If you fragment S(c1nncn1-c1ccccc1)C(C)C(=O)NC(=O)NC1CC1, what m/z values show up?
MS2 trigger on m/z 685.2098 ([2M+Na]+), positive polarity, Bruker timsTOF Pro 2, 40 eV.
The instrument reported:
<pre>
232.0543 (426);
254.0362 (1000);
271.0629 (104);
297.0418 (852)
</pre>
Ion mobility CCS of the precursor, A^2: 259.2
